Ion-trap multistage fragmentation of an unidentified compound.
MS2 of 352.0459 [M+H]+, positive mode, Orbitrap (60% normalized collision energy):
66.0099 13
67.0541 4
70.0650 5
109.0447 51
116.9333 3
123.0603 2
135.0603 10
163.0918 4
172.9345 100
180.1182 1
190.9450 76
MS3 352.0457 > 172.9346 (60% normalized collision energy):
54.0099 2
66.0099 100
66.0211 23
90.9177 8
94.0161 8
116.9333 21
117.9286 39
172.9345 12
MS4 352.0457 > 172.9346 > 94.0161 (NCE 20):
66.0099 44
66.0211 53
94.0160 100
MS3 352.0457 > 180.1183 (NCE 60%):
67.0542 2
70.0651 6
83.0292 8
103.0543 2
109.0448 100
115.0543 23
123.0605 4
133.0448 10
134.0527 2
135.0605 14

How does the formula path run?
C15H16BrFN3O+ -(C11H14FN)-> C4H2BrN2O+ -(Br)-> C4H2N2O+
C15H16BrFN3O+ -(C4HBrN2O)-> C11H15FN+
Give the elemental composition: C15H15BrFN3O. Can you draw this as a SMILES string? C1(Cc2cccc(F)c2)CCCN1C(=O)c1[nH]ncc1Br.
